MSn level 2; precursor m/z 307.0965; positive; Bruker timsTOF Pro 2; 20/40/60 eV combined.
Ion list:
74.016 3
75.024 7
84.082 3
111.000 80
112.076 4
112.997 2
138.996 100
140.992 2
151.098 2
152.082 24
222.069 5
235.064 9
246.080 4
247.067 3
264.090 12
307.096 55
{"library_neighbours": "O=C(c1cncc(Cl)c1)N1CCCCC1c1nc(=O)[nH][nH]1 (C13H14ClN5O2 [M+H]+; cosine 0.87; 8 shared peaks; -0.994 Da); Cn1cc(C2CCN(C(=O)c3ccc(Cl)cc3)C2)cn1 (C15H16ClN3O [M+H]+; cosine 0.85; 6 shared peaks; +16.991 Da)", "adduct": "[M+H]+", "neutral_mass": "306.0884", "formula": "C14H15ClN4O2", "rdbe": "9", "groups": "amide, benzene ring, piperidine, aryl chloride", "smiles": "C(=O)(c1cccc(Cl)c1)N1CCCC(c2nnc(N)o2)C1"}
